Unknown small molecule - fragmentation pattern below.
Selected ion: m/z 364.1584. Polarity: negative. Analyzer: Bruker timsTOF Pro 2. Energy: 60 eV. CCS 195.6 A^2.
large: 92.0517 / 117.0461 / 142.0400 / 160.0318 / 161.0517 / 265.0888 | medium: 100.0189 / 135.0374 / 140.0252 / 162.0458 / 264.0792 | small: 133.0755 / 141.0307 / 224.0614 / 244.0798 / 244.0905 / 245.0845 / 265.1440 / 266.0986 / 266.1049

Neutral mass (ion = [M-H]-): 364.1584 + 1.0073 = 365.1657 Da.
Mass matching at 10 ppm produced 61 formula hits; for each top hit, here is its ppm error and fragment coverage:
C20H20FN5O +1.3 ppm, 97%
C19H25ClFN3O -3.7 ppm, 96%
C23H19N5 +4.5 ppm, 86%
Best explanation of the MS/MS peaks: C20H20FN5O (+1.3 ppm, RDBE 13).
My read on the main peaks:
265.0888 C15H10FN4-, loss of C5H9NO
161.0517 C9H6FN2-, loss of C11H13N3O
160.0318 C8H3FN3-, loss of C12H16N2O
142.0400 C8H4N3-, loss of C12H15FN2O
117.0461 C7H5N2-, loss of C13H14FN3O
All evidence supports C20H20FN5O with the connectivity CC(Nc1ncnc2c(F)cccc12)c1ccc(NC(=O)NC2CC2)cc1.
